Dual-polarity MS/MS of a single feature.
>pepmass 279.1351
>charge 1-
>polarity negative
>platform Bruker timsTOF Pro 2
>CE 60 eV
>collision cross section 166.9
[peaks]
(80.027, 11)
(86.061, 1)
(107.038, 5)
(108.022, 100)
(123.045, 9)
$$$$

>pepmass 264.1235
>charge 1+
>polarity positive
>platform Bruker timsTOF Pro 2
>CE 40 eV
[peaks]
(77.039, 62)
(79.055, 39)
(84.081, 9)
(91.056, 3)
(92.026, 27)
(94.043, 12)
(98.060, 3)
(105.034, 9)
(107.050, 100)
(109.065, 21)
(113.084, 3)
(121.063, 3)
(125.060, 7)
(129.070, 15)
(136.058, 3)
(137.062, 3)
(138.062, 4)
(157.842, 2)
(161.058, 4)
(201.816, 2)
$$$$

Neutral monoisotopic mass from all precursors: 280.1424 from 279.1351 as [M-H]-; 280.1428 from 264.1235 as [M+H-NH3]+.
{"formula": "C14H20N2O4", "fragments": "from the [M+H-NH3]+ precursor, 109.065 C7H9O+; 107.050 C7H7O+; 92.026 C6H4O+; 79.055 C6H7+; 77.039 C6H5+", "smiles": "COc1cccc(OCC(=O)NCC(C)(C)C(N)=O)c1"}
